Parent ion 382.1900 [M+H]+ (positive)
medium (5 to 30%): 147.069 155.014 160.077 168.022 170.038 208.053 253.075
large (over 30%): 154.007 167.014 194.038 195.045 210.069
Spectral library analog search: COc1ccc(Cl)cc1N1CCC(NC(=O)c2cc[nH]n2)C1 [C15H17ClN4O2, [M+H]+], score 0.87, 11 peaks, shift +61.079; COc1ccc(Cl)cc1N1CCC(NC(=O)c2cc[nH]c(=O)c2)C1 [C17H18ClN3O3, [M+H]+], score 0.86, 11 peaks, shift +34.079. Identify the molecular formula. C19H28ClN3O3. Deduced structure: COc1ccc(Cl)cc1N1CCC(NC(=O)NCC2CCOC2(C)C)C1. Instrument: Bruker timsTOF Pro 2. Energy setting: 60 eV. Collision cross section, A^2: 197.5.
